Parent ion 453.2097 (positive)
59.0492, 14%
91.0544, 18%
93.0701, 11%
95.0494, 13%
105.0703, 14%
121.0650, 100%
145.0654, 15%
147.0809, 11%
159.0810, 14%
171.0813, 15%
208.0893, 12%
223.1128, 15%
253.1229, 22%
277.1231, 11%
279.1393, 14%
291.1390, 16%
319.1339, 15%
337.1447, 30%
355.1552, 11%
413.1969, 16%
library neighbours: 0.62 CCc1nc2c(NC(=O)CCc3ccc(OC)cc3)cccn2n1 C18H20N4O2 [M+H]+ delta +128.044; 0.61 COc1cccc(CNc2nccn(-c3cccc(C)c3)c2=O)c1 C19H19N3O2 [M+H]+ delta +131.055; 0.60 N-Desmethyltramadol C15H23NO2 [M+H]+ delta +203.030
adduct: [M+H]+
neutral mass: 452.2010
formula: C24H30F2O6
class: Hydroxysteroids
smiles: C(O)C(=O)C12OC(C)(C)OC1CC1C3CC(F)C4=CC(=O)C=CC4(C)C3(F)C(O)CC12C
name: Fluocinolone acetonide
instrument: Orbitrap ID-X
collision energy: NCE 15/20/60 merged
